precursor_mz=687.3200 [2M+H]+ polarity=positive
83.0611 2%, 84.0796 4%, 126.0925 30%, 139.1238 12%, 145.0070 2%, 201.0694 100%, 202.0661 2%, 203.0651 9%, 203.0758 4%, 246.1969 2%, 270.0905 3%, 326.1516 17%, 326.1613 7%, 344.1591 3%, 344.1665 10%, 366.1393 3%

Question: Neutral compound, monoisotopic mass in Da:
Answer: 343.1566
Question: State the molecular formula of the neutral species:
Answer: C15H25N3O4S
Question: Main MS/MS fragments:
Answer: 326.1516 C15H24N3O3S+; 201.0694 C8H13N2O2S+; 126.0925 C7H12NO+
Question: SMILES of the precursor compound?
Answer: CCCCn1cc(S(=O)(=O)N2CCCC(CC(=O)O)C2)c(C)n1
Question: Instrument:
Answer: Bruker timsTOF Pro 2
Question: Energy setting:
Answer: 60 eV
Question: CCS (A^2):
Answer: 260.2
